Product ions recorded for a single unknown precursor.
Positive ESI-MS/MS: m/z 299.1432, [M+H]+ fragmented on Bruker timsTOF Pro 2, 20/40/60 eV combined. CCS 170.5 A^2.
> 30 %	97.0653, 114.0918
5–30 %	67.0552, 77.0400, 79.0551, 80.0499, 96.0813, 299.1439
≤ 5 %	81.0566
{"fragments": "114.0918 C6H12NO+, 97.0653 C6H9O+, 79.0551 C6H7+, 77.0400 C6H5+, 67.0552 C5H7+", "formula": "C14H22N2O3S", "smiles": "CCc1ccccc1S(=O)(=O)NC1(CN)CCOCC1", "name": "N-[4-(aminomethyl)oxan-4-yl]-2-ethylbenzene-1-sulfonamide"}
